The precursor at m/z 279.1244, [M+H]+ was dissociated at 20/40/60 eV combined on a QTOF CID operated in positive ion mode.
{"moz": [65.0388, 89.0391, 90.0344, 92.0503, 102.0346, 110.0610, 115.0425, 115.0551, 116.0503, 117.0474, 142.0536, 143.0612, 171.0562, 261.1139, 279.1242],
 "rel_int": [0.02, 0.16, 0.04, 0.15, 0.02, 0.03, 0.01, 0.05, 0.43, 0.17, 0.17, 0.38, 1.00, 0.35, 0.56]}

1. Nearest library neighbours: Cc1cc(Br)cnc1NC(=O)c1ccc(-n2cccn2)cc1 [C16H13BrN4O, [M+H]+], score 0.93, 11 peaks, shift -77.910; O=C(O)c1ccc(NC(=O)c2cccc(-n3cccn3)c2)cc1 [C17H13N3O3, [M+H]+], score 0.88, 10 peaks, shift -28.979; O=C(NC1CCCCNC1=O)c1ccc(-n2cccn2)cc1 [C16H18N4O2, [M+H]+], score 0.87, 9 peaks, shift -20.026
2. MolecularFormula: C16H14N4O
3. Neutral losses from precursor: H2O (water) to 261.1139
4. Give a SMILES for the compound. Cc1ccnc(NC(=O)c2ccc(-n3cccn3)cc2)c1
